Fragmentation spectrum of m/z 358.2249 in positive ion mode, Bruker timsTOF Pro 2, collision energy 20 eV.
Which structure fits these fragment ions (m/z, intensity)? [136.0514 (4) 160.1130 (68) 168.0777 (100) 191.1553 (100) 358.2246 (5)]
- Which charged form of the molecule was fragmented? [M+H]+
- neutral_monoisotopic_mass: 357.2165
- Write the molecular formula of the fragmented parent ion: C19H28N5O2+
- What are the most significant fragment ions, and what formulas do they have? 191.1553 C12H19N2+; 168.0777 C7H10N3O2+; 160.1130 C11H14N+; 136.0514 C6H6N3O+
- Which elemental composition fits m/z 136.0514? C6H6N3O+
- What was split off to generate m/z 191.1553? C7H9N3O2
- Provide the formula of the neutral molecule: C19H27N5O2
- What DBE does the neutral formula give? 9
- Structural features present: methoxy; aniline nitrogen; urea; benzene ring; piperidine; pyrazole
- What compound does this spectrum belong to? 3-[1-(2-methoxyethyl)-1H-pyrazol-3-yl]-1-methyl-1-(1-phenylpiperidin-3-yl)urea
- What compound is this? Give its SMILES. COCCn1ccc(NC(=O)N(C)C2CCCN(c3ccccc3)C2)n1
